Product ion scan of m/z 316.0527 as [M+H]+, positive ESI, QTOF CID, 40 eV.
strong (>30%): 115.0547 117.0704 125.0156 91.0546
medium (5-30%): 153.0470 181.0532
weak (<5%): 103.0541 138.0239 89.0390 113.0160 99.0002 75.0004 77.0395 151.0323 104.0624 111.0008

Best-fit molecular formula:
C12H14ClN3O3S
Inferred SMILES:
Cc1nnc(NS(=O)(=O)c2cc(C(C)C)ccc2Cl)o1
